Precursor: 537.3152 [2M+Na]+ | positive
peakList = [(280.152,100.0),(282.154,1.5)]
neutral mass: 257.1627
formula: C13H23NO4
fragments: 280.152 C13H23NNaO4+
instrument: Bruker timsTOF Pro 2
collision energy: stepped 20/40/60 eV
ccs: 235.3
